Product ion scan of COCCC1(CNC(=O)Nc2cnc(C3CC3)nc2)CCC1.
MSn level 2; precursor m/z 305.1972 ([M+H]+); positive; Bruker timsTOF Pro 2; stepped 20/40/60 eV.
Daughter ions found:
strong (>30%): 162.067 305.198
medium (5-30%): 95.086 106.040 108.056 109.072 134.035 136.087 144.139
weak (<5%): 79.029 107.061 238.155
